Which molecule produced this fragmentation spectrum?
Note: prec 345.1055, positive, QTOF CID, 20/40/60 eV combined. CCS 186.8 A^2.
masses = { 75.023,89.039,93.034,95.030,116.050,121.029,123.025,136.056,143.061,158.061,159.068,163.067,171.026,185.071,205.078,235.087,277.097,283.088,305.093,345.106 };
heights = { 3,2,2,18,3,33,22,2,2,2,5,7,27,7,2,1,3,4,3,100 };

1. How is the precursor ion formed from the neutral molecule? [M+H]+
2. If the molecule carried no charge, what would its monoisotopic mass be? 344.0972
3. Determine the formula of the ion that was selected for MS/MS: C18H15F2N2O3+
4. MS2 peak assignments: 185.071 C11H9N2O+, 171.026 C8H5F2O2+, 95.030 C6H4F+
5. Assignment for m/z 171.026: C8H5F2O2+
6. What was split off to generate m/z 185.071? C7H6F2O2
7. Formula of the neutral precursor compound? C18H14F2N2O3
8. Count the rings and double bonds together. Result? 12
9. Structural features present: amide; benzene ring
10. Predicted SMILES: Cc1ncc(-c2ccc(NC(=O)c3ccccc3OC(F)F)cc2)o1
